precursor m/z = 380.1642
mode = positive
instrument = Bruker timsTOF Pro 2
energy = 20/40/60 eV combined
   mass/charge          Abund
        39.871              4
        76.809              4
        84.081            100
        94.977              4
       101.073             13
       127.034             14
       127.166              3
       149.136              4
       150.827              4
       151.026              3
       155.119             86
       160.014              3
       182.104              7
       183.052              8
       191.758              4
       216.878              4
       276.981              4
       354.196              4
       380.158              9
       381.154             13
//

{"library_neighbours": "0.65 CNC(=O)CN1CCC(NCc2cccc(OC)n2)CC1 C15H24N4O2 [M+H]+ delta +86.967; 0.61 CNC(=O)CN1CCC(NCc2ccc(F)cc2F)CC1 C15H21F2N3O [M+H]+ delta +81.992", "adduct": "[M+H]+", "candidate_formulas": "C18H25N3O4S (+0.9 ppm), C11H19F6N7O (+3.7 ppm), C19H26FN3S2 (+4.5 ppm), C14H29Cl2F2N3O2 (-9.4 ppm); 87 CHNOPSFCl formulas within 10 ppm", "formula": "C18H25N3O4S", "groups": "lactam, sulfone, urea, benzene ring", "smiles": "CCS(=O)(=O)c1cccc(CNC(=O)NC2CCN(C3CCC3)C2=O)c1"}
